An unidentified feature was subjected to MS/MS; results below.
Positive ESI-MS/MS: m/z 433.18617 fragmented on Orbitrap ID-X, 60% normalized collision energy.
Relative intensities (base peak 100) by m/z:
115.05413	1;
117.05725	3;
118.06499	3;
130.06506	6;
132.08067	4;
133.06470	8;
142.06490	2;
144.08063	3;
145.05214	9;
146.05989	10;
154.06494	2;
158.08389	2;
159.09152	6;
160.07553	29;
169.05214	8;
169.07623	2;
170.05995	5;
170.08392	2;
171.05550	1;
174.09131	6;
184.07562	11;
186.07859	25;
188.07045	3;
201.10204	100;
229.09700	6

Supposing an [M+H]+ ion, M works out to 433.18617 - 1.0073 = 432.1789 Da.
Formula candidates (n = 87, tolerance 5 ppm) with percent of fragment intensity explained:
C19H25ClN8O2 0.0 ppm, 100%
C18H25N8O3P +0.4 ppm, 100%
C19H24F4N4O3 +1.0 ppm, 100%
C24H24N4O4 -2.0 ppm, 100%
Tie-break: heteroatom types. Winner C24H24N4O4 (-2.0 ppm, RDBE 15); runner-up C19H25ClN8O2 needs more element kinds.
With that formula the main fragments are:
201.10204 C12H13N2O+, loss of C12H12N2O3
186.07859 C11H10N2O+, loss of C13H15N2O3
184.07562 C12H10NO+, loss of C12H15N3O3
169.05214 C11H7NO+, loss of C13H18N3O3
160.07553 C10H10NO+, loss of C14H15N3O3
Putative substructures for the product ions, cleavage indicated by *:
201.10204 *Cc1c(-c2ccc(OC)cc2)n[nH]c1C
186.07859 *c1c(-c2ccc(OC)cc2)n[nH]c1C
169.05214 *C(=O)C(*)Cc1c[nH]c2ccccc12
Any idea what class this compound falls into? Carboxylic acids and derivatives
In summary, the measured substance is COc1ccc(-c2n[nH]c(C)c2CC(=O)NC(Cc2c[nH]c3ccccc23)C(=O)O)cc1, of composition C24H24N4O4.
